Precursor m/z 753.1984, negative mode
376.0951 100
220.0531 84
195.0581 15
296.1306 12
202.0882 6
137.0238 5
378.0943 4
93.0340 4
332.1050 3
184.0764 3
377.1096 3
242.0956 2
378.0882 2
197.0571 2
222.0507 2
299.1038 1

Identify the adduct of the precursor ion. [2M-H]-. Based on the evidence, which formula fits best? C19H20ClNO5. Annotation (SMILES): Cc1oc(CNC(=O)C2(c3ccccc3Cl)CCOCC2)cc1C(=O)O. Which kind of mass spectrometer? Bruker timsTOF Pro 2. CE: 60 eV. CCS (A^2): 262.5.
